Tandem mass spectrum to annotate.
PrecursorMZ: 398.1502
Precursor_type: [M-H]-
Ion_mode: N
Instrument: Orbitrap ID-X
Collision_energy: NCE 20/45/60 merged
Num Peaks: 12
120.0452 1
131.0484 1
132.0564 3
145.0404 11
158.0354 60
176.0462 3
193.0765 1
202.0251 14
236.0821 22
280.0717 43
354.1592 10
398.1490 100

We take [M-H]-, so the intact neutral weighs 398.1502 + 1.0073 = 399.1575 Da.
Neutral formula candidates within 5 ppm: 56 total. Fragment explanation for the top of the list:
C18H22N7O2P +0.5 ppm, 92%
C24H21N3O3 -2.0 ppm, 100%
C17H26F4NO3P -2.9 ppm, 92%
Going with C24H21N3O3 here - most fragments fit it, -2.0 ppm off, RDBE 16.
Can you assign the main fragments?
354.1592 C23H20N3O-, loss of carbon dioxide (CO2)
280.0717 C15H10N3O3-, loss of C9H10
236.0821 C14H10N3O-, loss of C10H10O2
202.0251 C9H4N3O3-, loss of C15H16
158.0354 C8H4N3O-, loss of C16H16O2
145.0404 C8H5N2O-, loss of C16H15NO2
132.0564 C7H6N3-, loss of C17H14O3
The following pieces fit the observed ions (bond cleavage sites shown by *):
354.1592 *c1ccc2c(c1)nc(NC(=O)c1ccccc1)n2CCCc1ccccc1
280.0717 *n1c(NC(=O)c2ccccc2)nc2cc(C(=O)O)ccc21
236.0821 *c1ccc2c(c1)nc(NC(=O)c1ccccc1)n2*
202.0251 *C(=O)Nc1nc2cc(C(=O)O)ccc2n1*
These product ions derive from O=C(O)c1ccc2c(c1)nc(NC(=O)c1ccccc1)n2CCCc1ccccc1, molecular formula C24H21N3O3.
